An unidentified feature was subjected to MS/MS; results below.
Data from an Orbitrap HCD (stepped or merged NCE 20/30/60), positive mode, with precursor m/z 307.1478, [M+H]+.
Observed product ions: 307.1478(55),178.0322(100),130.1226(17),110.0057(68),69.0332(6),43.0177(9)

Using [M+H]+, the arithmetic 307.1478 - 1.0073 gives 306.1405 Da for M.
Considering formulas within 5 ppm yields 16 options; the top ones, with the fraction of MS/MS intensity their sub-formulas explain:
C10H21F3N2O5 +0.9 ppm, 58%
C16H22N2O2S +1.1 ppm, 100%
C13H23FN2O3S -2.7 ppm, 50%
C11H23ClN6S +3.9 ppm, 84%
C16H22N2O2S accounts for m/z 130.1226 as C7H16NO+, something the runner-up C11H23ClN6S cannot do.
Since C16H22N2O2S explains more fragment intensity than any rival, it was chosen (+1.1 ppm, RDBE 7).
How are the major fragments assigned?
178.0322 C9H8NOS+, loss of C7H15NO
130.1226 C7H16NO+, loss of C9H7NOS
69.0332 C4H5O+, loss of C12H18N2OS
43.0177 C2H3O+, loss of C14H20N2OS
In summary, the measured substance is Cc1oc(-c2cccs2)nc1CN1CCCC(CCO)C1, of composition C16H22N2O2S.
